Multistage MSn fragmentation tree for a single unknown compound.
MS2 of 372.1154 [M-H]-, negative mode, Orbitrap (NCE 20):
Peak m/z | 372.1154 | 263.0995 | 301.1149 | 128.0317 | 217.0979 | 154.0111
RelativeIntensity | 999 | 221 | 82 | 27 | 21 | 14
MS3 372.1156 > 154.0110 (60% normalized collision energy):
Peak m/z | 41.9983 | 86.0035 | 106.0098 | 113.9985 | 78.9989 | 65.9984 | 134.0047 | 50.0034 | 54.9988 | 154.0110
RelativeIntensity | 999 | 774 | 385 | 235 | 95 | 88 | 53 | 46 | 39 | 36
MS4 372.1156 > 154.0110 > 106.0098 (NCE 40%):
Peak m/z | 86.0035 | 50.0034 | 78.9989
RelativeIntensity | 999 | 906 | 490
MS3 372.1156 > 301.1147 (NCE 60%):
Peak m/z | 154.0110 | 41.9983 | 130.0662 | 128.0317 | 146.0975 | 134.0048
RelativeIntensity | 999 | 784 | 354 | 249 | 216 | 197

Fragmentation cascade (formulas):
C19H16F2N3O3- -(C12H14N2O2)-> C7H2F2NO- -(CHFO)-> C6HFN-
So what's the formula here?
C19H17F2N3O3
Structure, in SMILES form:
C#CCNC(=O)C(=O)c1c(C)c(C(=O)Nc2ccc(F)c(F)c2)n(C)c1C
Which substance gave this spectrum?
GLP-26
